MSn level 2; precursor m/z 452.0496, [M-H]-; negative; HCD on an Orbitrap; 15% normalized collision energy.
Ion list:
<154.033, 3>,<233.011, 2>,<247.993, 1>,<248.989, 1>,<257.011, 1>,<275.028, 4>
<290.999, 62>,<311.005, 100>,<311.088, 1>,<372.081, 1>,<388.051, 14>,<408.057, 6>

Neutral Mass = 453.0561
Precursor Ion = C19H16ClFN3O5S-
Fragments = 408.057 C18H16ClFN3O3S-, 388.051 C18H12ClFN3O4-, 290.999 C13H5ClFN2O3-
Neutral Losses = CO2 (carbon dioxide) to 408.057
Formula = C19H17ClFN3O5S
Rdbe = 12
Class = Amino acids, peptides, and analogues
Groups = carboxylic acid; amide; lactam; thioether; benzene ring; aryl fluoride; aryl chloride
Name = Flucloxacillin
Smiles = Cc1onc(-c2c(F)cccc2Cl)c1C(=O)NC1C(=O)N2C1SC(C)(C)C2C(=O)O
